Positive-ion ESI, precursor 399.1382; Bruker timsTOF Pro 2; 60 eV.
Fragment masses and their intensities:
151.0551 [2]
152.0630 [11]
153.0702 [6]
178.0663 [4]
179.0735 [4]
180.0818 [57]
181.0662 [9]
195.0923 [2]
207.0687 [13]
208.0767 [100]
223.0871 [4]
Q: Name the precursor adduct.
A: [M+H]+
Q: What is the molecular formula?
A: C21H22N2O4S
Q: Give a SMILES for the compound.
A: CS(=O)(=O)CC1(CC(=O)NC(c2cccnc2)c2cc3ccccc3o2)CC1
